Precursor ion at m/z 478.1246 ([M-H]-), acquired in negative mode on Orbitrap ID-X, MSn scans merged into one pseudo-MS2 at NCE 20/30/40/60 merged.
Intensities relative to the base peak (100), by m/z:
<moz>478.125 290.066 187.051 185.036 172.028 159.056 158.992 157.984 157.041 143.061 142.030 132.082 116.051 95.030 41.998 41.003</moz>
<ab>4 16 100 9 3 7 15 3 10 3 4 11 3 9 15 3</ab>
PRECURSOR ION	C25H21FN3O4S-
FRAGMENTS	290.066 C15H13FNO2S-; 187.051 C10H7N2O2-; 158.992 C6H4FO2S-; 132.082 C9H10N-; 41.998 CNO-
FORMULA	C25H22FN3O4S
SMILES	CC1Cc2ccccc2N1S(=O)(=O)c1ccc(F)c(C(=O)Nc2ccc3c(c2)CCC(=O)N3)c1
